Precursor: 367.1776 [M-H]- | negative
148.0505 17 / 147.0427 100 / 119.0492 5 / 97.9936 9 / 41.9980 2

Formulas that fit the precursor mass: C20H24N4O3 (+0.1 ppm), C20H32O2S2 (+1.4 ppm), C13H24N10OS (-1.8 ppm); 31 CHNOPSFCl formulas within 5 ppm
What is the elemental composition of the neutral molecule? C20H24N4O3
Functional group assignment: amide; aniline nitrogen; benzene ring; imidazole
Tentative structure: CC(C)(C)NC(=O)COc1ccc(CNc2ccc3[nH]c(=O)[nH]c3c2)cc1
Compound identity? N-(tert-butyl)-2-(4-{[(2-oxo-2,3-dihydro-1H-benzimidazol-5-yl)amino]methyl}phenoxy)acetamide
Instrument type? Orbitrap ID-X
Collision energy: NCE 60%
